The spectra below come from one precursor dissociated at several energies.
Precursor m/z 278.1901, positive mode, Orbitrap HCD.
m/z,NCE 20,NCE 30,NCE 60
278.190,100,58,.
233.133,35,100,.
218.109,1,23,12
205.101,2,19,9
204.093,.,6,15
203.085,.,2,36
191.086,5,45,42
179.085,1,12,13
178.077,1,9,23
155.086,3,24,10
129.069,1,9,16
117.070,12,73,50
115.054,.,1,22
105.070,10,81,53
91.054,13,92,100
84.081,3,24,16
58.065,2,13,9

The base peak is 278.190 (C20H24N+) when the collision energy is low and 91.054 (C7H7+) when it is high.
Which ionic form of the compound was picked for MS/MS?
[M+H]+
Formula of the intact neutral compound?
C20H23N
Molecule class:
Benzenoids > Dibenzocycloheptenes
Molecular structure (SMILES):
CN(C)CCC=C1c2ccccc2CCc2ccccc21
State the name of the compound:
amitriptyline
